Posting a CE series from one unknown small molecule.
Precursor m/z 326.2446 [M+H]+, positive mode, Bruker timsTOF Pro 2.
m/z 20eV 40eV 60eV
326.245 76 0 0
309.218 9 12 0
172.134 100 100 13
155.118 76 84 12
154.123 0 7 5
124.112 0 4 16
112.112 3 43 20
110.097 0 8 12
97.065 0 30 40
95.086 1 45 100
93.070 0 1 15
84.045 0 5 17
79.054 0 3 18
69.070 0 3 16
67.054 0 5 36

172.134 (C9H18NO2+) dominates at low energy and 95.086 (C7H11+) at high energy.
{"fragments": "309.218 C17H29N2O3+, 172.134 C9H18NO2+, 155.118 C8H15N2O+, 124.112 C8H14N+, 112.112 C7H14N+, 110.097 C7H12N+, 97.065 C6H9O+, 95.086 C7H11+", "formula": "C17H31N3O3", "smiles": "CC1CN(C(=O)NC2CCCCC2CN)CC2(CCOCC2)O1"}
